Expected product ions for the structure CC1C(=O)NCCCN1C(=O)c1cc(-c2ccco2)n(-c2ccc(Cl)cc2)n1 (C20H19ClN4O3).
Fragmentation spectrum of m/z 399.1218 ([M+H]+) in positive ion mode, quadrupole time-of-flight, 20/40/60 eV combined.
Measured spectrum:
    84.082 : 0.05 = C5H10N+
    130.087 : 0.03
    179.061 : 0.11 = C12H7N2+
    180.069 : 0.08 = C12H8N2+
    208.064 : 0.13
    270.044 : 0.16 = C14H9ClN3O+
    271.028 : 1.00
    314.070 : 0.03 = C16H13ClN3O2+
    328.086 : 0.39 = C17H15ClN3O2+
    371.127 : 0.53 = C19H20ClN4O2+
    399.123 : 0.74 = C20H20ClN4O3+
Collision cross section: 194.5
